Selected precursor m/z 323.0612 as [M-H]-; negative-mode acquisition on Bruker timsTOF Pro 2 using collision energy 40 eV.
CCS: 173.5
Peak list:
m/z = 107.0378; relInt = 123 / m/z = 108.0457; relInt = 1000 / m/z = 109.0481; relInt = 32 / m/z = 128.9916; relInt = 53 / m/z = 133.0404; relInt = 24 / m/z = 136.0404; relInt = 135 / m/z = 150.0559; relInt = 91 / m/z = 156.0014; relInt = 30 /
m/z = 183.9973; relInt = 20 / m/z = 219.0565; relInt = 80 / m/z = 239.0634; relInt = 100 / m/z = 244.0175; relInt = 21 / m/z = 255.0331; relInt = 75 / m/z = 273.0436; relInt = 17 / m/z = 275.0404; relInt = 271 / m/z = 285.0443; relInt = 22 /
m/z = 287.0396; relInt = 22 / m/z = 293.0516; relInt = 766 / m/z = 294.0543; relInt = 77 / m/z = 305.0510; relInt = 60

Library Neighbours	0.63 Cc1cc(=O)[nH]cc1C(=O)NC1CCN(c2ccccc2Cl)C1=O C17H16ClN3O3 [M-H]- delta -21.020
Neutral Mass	324.0677
Candidate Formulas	C15H14ClFN2O3 (+2.4 ppm), C9H15F3O9 (+5.1 ppm), C12H14F2O8 (+8.6 ppm); 93 CHNOPSFCl formulas within 10 ppm
Formula	C15H14ClFN2O3
Precursor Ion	C15H13ClFN2O3-
Fragments	293.0516 C14H11ClFN2O2-, 275.0404 C14H9ClFN2O-, 239.0634 C14H8FN2O-, 136.0404 C7H6NO2-, 108.0457 C6H6NO-
Groups	amide; alcohol; benzene ring; pyridine; aryl fluoride; aryl chloride
Smiles	Clc1ccc(C(CO)NC(=O)c2c[nH]c(C)cc2=O)cc1F
